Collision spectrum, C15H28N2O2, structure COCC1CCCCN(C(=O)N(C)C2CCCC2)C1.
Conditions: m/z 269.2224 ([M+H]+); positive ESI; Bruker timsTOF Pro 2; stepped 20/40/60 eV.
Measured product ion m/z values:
69.0703	248	C5H9+
102.0552	51
110.0972	78	C7H12N+
126.0919	999	C7H12NO+
138.0919	234	C8H12NO+
170.1182	504	C9H16NO2+
237.1970	51	C14H25N2O+
269.2231	408	C15H29N2O2+
